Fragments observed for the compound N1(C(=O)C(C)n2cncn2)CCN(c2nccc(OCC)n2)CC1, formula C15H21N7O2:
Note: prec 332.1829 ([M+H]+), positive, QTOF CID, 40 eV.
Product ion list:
mz,intensity
136.051,49
138.067,100
164.082,100
166.098,47
179.093,91
181.109,27
192.114,30
207.125,86
